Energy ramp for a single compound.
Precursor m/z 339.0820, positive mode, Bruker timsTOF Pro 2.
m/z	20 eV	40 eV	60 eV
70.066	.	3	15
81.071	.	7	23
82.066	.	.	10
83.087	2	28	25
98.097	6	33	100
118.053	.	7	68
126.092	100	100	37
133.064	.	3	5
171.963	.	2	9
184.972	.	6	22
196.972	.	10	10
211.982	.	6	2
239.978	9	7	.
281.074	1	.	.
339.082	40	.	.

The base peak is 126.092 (C7H12NO+) when the collision energy is low and 98.097 (C6H12N+) when it is high.
ADDUCT	[M+H]+
FORMULA	C14H19BrN4O
SMILES	c1nc(C2CN(C(=O)N3CCCCC3C)C2)ncc1Br
